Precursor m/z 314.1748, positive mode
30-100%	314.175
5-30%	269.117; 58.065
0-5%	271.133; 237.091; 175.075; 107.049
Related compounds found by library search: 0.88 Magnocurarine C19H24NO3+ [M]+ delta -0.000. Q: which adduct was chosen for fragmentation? [M]+. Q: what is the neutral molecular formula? C19H24NO3+. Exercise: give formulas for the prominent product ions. 269.117 C17H17O3+; 107.049 C7H7O+; 58.065 C3H8N+. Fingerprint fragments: 107.049 = hydroxybenzyl, 58.065 = dimethyliminium. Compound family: Isoquinolines and derivatives. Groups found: phenol; methoxy; quaternary ammonium; benzene ring. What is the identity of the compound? Lotusine. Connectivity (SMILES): COc1cc2c(cc1O)CC[N+](C)(C)C2Cc1ccc(O)cc1. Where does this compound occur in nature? Nelumbo nucifera, Magnolia officinalis. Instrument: Orbitrap ID-X. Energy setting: 20% (normalized).
